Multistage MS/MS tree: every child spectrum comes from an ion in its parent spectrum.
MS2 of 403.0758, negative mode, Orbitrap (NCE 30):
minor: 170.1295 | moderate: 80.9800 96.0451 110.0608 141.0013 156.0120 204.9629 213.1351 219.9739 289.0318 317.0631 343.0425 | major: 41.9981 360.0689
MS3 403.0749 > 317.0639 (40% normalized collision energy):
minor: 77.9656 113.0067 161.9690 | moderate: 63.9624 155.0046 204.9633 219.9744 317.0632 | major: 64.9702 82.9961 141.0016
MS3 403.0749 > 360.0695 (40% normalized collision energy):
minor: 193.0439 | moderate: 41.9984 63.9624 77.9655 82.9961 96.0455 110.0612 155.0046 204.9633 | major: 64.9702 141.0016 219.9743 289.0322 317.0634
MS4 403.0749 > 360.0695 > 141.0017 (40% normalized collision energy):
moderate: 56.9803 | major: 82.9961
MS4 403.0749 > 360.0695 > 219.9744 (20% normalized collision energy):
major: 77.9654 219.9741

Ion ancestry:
C14H19N4O6S2- -(C2H2N2O2)-> C12H17N2O4S2-
C14H19N4O6S2- -(CHNO)-> C13H18N3O5S2- -(C7H13N3O3S)-> C6H5O2S-
C14H19N4O6S2- -(CHNO)-> C13H18N3O5S2- -(C7H12N2O)-> C6H6NO4S2-
Q: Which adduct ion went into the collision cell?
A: [M-H]-
Q: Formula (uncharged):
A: C14H20N4O6S2
Q: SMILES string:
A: S(=O)(=O)(c1cc(C(=O)OC)cs1)N1CCN(C(C)C(=O)NC(N)=O)CC1
